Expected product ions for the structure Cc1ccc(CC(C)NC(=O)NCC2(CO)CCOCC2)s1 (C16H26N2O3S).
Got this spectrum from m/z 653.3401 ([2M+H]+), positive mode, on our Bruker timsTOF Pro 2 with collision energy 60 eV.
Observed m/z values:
81.070:47[C6H9+] 93.070:62[C7H9+] 99.081:49[C6H11O+] 110.098:34[C7H12N+] 111.026:104[C6H7S+] 111.081:43[C7H11O+] 128.107:175[C7H14NO+] 129.092:606[C7H13O2+] 139.058:842[C8H11S+] 146.118:999[C7H16NO2+] 156.085:68[C8H14NS+]
